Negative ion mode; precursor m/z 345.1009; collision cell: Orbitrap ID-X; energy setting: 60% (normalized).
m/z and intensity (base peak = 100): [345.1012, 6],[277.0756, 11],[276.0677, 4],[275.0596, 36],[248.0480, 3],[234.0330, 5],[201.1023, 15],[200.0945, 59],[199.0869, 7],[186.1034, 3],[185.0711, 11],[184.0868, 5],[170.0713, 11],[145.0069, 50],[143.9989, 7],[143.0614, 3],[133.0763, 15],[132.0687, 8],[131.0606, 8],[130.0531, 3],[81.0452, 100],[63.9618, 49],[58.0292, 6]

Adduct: [M-H]-
Formula: C16H18N4O3S
Smiles: Cn1cc(S(=O)(=O)Nc2ccc3c(c2)N(C(=O)C2CC2)CC3)cn1
